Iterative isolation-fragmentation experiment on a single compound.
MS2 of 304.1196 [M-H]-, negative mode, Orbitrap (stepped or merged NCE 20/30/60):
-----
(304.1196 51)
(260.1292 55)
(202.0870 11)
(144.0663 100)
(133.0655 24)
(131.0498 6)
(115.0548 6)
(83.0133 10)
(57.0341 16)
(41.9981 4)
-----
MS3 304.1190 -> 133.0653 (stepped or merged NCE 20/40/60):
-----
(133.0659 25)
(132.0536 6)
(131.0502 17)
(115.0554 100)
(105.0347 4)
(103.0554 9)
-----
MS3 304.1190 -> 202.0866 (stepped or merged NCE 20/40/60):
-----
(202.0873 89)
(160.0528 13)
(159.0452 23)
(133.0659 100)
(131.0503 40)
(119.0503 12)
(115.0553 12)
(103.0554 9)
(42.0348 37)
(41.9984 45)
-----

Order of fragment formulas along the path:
C16H18NO5- -(C7H9NO4)-> C9H9O-
C16H18NO5- -(C4H6O3)-> C12H12NO2-
- Which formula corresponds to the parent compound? C16H19NO5
- Structural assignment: O=C(O)CC1COCCN1C(=O)C1OCCc2ccccc21
